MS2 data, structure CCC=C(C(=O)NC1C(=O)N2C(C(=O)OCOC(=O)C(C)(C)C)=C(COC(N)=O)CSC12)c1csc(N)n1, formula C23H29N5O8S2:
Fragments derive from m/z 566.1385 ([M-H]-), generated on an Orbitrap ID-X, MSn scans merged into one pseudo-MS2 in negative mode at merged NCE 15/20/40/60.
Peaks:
(57.975, 25.3)
(101.060, 16.9)
(105.046, 8.6)
(149.072, 16.0)
(158.072, 9.4)
(174.067, 15.1)
(177.067, 11.2)
(180.023, 22.3)
(208.054, 40.6)
(236.049, 100.0)
(391.053, 8.4)
(523.131, 18.6)
